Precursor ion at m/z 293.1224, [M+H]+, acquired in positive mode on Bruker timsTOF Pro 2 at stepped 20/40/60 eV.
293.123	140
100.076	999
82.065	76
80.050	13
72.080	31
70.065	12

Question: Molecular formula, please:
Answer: C11H15F3N4O2
Question: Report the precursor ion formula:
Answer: C11H16F3N4O2+
Question: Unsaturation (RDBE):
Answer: 5
Question: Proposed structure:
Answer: CC1OCCNC1C(=O)Nc1cnn(CC(F)(F)F)c1
